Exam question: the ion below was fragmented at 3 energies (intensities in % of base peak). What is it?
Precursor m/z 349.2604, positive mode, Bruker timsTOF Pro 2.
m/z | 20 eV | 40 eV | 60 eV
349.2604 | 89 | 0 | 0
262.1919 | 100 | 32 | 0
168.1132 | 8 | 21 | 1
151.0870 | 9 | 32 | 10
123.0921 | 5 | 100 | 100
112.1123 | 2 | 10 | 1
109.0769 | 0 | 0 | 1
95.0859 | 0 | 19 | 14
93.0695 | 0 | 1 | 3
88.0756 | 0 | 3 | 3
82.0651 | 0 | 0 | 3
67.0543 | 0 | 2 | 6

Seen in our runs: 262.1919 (C15H24N3O+) tops the low-energy scan, 123.0921 (C7H11N2+) tops the high-energy scan.
Question: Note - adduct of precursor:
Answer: [M+H]+
Question: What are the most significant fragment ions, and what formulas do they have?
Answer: 262.1919 C15H24N3O+, 168.1132 C8H14N3O+, 151.0870 C8H11N2O+, 123.0921 C7H11N2+, 112.1123 C7H14N+, 95.0859 C7H11+
Question: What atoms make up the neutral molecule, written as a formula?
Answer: C19H32N4O2
Question: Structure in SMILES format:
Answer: Cc1nn(C)c(C)c1CC(=O)NCC1(N2CCOCC2)CCCCC1
